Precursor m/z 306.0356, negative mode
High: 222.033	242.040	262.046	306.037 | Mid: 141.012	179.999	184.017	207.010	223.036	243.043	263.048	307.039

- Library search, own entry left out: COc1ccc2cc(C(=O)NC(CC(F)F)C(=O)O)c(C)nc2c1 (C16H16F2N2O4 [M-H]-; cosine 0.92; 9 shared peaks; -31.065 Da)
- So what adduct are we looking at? [M-H]-
- What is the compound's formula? C12H12ClF2NO4
- Which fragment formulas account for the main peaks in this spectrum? 262.046 C11H11ClF2NO2-; 222.033 C11H9ClNO2-; 141.012 C7H6ClO-
- What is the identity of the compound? 2-[(4-chloro-3-methoxyphenyl)formamido]-4,4-difluorobutanoic acid
- Give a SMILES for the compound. COc1cc(C(=O)NC(CC(F)F)C(=O)O)ccc1Cl
- MS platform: Bruker timsTOF Pro 2
- CE: 20 eV
- Collision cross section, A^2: 167.5
